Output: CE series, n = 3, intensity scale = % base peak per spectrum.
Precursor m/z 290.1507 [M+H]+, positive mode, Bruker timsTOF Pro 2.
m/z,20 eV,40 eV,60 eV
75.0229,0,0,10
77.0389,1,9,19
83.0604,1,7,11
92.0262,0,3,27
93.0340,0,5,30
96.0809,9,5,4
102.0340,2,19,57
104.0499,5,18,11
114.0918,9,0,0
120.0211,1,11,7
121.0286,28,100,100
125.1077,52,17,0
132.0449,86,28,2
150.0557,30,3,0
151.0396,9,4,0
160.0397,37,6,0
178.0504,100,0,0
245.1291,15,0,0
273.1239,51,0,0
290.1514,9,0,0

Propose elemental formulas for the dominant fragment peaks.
273.1239 C15H17N2O3+, 245.1291 C14H17N2O2+, 160.0397 C9H6NO2+, 150.0557 C8H8NO2+, 132.0449 C8H6NO+, 125.1077 C7H13N2+, 121.0286 C7H5O2+, 104.0499 C7H6N+
Which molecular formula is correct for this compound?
C15H19N3O3
Structure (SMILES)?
CC(C)CCc1noc(COc2ccccc2C(N)=O)n1
